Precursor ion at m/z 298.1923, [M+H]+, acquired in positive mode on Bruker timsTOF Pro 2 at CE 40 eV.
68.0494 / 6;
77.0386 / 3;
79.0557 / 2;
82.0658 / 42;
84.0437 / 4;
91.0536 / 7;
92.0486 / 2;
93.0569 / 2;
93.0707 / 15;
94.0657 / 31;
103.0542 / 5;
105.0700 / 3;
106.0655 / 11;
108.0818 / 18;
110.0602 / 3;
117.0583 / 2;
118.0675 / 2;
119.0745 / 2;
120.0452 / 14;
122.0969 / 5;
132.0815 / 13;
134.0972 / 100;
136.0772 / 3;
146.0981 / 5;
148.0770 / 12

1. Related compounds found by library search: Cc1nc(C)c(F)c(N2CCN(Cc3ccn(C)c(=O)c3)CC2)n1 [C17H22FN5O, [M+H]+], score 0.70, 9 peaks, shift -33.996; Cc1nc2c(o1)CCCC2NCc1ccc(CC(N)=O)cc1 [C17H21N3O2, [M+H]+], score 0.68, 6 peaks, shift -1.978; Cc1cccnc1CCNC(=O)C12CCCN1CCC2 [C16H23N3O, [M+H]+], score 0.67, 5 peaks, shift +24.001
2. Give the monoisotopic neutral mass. 297.1841
3. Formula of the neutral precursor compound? C18H23N3O
4. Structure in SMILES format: Cn1cccc1C1CCCN1CCC(=O)Nc1ccccc1
